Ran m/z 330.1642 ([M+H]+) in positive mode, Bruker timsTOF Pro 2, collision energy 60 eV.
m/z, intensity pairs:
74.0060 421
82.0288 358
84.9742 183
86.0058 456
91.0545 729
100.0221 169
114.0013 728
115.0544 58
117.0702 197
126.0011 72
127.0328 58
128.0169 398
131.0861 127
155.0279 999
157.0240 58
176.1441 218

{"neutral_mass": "329.1562", "precursor_ion": "C18H24N3OS+", "fragments": "155.0279 C6H7N2OS+, 128.0169 C5H6NOS+, 91.0545 C7H7+", "diagnostic_ions": "91.0545 = benzyl/tropylium", "formula": "C18H23N3OS", "rdbe": "9", "groups": "amide, benzene ring, piperidine", "smiles": "CNc1snc(C)c1C(=O)N1CCC(Cc2ccccc2)CC1"}
